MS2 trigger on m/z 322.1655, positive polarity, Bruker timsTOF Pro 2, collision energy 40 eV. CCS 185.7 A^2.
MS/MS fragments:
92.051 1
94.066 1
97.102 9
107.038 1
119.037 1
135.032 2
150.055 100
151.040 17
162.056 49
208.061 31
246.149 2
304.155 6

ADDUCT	[M+H]+
FORMULA	C17H23NO5
SMILES	c1(C(=O)O)ccc(NC(=O)COC2CCCC(C)C2)cc1OC
